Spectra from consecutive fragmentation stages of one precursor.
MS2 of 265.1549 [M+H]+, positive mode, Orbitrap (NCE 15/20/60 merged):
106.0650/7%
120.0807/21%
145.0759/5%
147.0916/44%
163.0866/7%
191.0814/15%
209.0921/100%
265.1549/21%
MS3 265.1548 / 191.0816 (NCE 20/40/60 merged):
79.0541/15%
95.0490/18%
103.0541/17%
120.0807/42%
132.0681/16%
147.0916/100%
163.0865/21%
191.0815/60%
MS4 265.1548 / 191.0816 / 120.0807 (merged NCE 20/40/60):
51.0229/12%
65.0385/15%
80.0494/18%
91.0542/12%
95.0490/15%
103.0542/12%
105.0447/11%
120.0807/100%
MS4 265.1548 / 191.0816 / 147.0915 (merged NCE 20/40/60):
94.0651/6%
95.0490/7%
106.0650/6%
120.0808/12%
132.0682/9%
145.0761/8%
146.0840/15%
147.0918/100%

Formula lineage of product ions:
C14H21N2O3+, minus C4H10O gives C10H11N2O2+, minus C2HNO2 gives C8H10N+
C14H21N2O3+, minus C4H10O gives C10H11N2O2+, minus CO2 gives C9H11N2+
- Elemental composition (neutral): C14H20N2O3
- Putative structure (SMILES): CC(C)(C)OC(=O)N1CCc2nc(CO)ccc2C1
